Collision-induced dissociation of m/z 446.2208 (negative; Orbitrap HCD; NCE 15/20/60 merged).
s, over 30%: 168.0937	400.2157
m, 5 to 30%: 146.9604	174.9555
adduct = [M+HCOO]-
formula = C21H28FN5O2
fragments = 400.2157 C21H27FN5O2-, 168.0937 C8H11FN3-
neutral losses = CH2O2 (formic acid from the adduct) to 400.2157
rdbe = 10
groups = methoxy; urea; benzene ring; piperidine; pyrimidine; aryl fluoride
smiles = c1c(NC(=O)N2CCCC(N(C)c3ncnc(C(C)C)c3F)C2)cccc1OC
